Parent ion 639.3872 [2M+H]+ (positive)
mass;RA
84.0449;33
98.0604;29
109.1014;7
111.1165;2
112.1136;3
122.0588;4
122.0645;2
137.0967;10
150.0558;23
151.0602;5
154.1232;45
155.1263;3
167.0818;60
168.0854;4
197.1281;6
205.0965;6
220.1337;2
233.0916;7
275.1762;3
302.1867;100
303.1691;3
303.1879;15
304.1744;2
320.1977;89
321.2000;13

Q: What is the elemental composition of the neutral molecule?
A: C17H25N3O3
Q: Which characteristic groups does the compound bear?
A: amide, lactam
Q: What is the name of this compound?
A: N-[(2S,3R)-2-tert-butyl-6-oxopiperidin-3-yl]-4,5,6,7-tetrahydro-1,2-benzoxazole-3-carboxamide
Q: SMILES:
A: CC(C)(C)C1NC(=O)CCC1NC(=O)c1noc2c1CCCC2
Q: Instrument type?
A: Bruker timsTOF Pro 2
Q: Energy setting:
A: 60 eV
Q: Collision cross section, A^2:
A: 240.4
